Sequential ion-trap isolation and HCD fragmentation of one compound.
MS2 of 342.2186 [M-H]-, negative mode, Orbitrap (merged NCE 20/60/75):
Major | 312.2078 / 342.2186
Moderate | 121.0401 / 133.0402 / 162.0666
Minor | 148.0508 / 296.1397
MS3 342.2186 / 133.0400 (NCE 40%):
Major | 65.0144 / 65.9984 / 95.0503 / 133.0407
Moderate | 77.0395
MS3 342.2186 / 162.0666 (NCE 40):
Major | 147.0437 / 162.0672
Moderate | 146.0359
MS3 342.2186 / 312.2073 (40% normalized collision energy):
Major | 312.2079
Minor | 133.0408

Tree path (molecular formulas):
C20H28N3O2-, minus C13H23NO gives C7H5N2O-
C20H28N3O2-, minus C12H20O gives C8H8N3O-
C20H28N3O2-, minus CH2O gives C19H26N3O-
- Molecular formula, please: C20H29N3O2
- SMILES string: CN(CC12CC3CC(CC(C3)C1)C2)C(=O)c1cn[nH]c1C1CCOC1
